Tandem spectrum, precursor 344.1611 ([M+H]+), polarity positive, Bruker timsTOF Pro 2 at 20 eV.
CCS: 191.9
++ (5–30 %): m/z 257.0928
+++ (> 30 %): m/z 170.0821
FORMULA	C18H21N3O4
FRAGMENTS	257.0928 C14H13N2O3+, 170.0821 C8H12NO3+
SMILES	O=C(CCC(=O)N1CCOCC1)Nc1ccc2oc(C3CC3)nc2c1
